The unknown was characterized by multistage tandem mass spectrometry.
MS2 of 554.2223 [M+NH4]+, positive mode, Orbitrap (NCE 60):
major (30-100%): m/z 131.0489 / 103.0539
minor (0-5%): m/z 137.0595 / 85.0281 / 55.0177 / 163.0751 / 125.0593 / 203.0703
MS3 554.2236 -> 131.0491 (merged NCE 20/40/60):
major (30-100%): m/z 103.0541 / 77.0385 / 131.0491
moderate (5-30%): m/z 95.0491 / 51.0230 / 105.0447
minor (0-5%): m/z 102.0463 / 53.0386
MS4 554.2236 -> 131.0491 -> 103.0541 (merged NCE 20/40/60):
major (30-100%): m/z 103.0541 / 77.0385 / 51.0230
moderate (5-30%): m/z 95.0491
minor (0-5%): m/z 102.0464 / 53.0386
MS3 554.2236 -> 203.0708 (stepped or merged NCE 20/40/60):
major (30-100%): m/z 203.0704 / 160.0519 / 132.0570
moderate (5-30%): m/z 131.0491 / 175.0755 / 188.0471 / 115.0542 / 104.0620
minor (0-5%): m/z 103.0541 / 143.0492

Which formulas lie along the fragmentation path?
C26H36NO12+ -(C17H29NO11)-> C9H7O+ -(CO)-> C8H7+
C26H36NO12+ -(C14H25NO9)-> C12H11O3+
{"formula": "C26H32O12", "np_class": "Shikimates and Phenylpropanoids > Lignans > Furofuranoid lignans", "name": "8-Hydroxypinoresinol 4'-glucoside", "smiles": "COc1cc(C2OCC3C(c4ccc(OC5OC(CO)C(O)C(O)C5O)c(OC)c4)OCC23O)ccc1O", "reported_from": "Valeriana prionophylla, Eucommia ulmoides"}
